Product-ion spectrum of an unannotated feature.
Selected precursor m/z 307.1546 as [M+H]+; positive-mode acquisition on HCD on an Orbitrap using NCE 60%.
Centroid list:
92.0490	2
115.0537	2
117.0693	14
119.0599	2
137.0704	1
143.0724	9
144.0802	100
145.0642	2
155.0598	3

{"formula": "C18H18N4O", "name": "6-Cyclopropyl-N-[2-(1H-indol-3-yl)ethyl]pyrimidine-4-carboxamide", "smiles": "O=C(NCCc1c[nH]c2ccccc12)c1cc(C2CC2)ncn1"}
